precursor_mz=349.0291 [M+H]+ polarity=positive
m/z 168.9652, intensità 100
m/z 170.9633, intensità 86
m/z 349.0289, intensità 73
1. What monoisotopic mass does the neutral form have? 348.0222
2. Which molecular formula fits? C14H13BrN4O2
3. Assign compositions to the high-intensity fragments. 168.9652 C7H6Br+
4. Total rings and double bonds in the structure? 10
5. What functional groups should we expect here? benzene ring, imidazole, pyrimidine, aryl bromide
6. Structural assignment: c1(Br)ccccc1Cn1cnc2c1c(=O)n(C)c(=O)n2C
7. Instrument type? Bruker timsTOF Pro 2
8. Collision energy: 20 eV
9. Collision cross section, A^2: 167.5
